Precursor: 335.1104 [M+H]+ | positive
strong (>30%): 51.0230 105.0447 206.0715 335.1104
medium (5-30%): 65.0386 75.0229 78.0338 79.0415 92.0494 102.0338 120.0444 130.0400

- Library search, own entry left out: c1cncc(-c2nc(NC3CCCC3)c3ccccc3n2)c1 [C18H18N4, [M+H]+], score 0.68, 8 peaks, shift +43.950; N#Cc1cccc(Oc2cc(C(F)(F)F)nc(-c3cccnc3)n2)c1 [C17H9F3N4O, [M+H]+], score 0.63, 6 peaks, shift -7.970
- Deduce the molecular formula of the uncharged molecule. C19H12F2N4
- Class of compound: Diazines / Pyrimidines and pyrimidine derivatives
- What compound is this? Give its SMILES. c12ccccc1nc(-c1ccncc1)nc2Nc1ccc(F)c(F)c1
- Instrument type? Orbitrap ID-X, MSn scans merged into one pseudo-MS2
- Collision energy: NCE 20/40/60/75 merged
